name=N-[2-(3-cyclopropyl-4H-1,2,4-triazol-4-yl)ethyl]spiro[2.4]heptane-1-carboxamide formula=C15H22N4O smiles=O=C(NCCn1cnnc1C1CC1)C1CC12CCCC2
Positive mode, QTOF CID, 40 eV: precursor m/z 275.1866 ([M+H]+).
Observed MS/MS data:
# >30%
98.0608 [C5H8NO+],166.1238 [C10H16NO+]
# 5-30%
79.0550 [C6H7+],81.0707 [C6H9+],95.0862 [C7H11+],105.0708 [C8H9+],123.0813 [C8H11O+],124.0777 [C7H10NO+]
# <5%
77.0393 [C6H5+],86.0609 [C4H8NO+],93.0704 [C7H9+],122.0980 [C8H12N+]
CCS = 167.8
